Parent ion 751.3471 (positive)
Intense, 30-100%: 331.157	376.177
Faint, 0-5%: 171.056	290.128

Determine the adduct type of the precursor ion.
[2M+H]+
Neutral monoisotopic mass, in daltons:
375.1695
MolecularFormula:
C21H21N5O2
Proposed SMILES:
C(C(N)=O)N1CCc2ccc(NC(=O)c3ccn(-c4ccccc4)n3)cc2C1
Instrument:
Bruker timsTOF Pro 2
Collision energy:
stepped 20/40/60 eV
CCS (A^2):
270.4
